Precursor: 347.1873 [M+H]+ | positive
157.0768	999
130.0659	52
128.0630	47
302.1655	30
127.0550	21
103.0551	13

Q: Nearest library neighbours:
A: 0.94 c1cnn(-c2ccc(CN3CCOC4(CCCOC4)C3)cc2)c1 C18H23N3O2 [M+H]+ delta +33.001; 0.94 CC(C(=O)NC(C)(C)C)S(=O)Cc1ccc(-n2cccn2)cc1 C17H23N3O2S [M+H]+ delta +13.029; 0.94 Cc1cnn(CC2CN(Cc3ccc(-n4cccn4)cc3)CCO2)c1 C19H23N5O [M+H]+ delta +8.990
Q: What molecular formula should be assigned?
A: C21H22N4O
Q: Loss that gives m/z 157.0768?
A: C11H14N2O
Q: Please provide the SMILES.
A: CC1CC(C(N)=O)c2ccccc2N1Cc1ccc(-n2cccn2)cc1
Q: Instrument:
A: Bruker timsTOF Pro 2
Q: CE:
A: 40 eV
Q: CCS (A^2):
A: 185.2
